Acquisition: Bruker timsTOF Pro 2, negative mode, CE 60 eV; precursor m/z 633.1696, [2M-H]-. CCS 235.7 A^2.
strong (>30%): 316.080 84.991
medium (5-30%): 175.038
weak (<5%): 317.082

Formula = C14H14F3NO4
Smiles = CN(Cc1cccc(OC(F)(F)F)c1)C(=O)C1CC1C(=O)O
